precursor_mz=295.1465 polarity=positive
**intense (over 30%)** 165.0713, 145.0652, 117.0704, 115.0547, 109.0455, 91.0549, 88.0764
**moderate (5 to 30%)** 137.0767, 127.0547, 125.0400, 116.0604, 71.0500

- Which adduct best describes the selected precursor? [M+H]+
- Determine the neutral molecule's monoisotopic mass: 294.1380
- Possible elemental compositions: C14H24ClFO3 (-2.0 ppm), C15H19FN2O3 (+4.3 ppm), C10H20ClFN6O (+7.2 ppm), C18H18N2O2 (+8.1 ppm), C13H27O3PS (-8.9 ppm); 27 CHNOPSFCl formulas within 10 ppm
- Based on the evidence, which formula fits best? C15H19FN2O3
- Can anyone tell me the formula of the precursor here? C15H20FN2O3+
- Peak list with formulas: 165.0713 C10H10FO+, 117.0704 C9H9+, 115.0547 C9H7+
- SMILES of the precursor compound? N(Cc1cccc(OC2CC2)c1F)C(=O)NC1CCOC1
- Known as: 1-[(3-cyclopropoxy-2-fluorophenyl)methyl]-3-[(3R)-oxolan-3-yl]urea
- Instrument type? Bruker timsTOF Pro 2
- Which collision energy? 40 eV
